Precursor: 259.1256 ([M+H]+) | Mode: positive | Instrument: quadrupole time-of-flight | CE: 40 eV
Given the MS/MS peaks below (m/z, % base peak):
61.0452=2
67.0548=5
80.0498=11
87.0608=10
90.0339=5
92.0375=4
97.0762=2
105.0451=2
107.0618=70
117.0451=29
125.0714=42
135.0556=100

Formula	C12H16F2N2O2
Groups	amide, pyridine
Smiles	Cc1ccc(NC(=O)C(C)(C)CC(F)F)c(O)n1
